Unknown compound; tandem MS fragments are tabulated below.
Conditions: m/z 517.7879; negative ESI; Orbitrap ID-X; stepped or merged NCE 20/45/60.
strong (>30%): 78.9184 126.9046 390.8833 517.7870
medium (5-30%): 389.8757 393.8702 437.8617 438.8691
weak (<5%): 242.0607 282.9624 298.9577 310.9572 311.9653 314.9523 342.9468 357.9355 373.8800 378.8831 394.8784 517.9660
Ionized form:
[M-H]-
Molecular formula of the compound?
C15H8Br2INO2
SMILES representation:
O=C1Nc2ccc(I)cc2C1=Cc1cc(Br)c(O)c(Br)c1
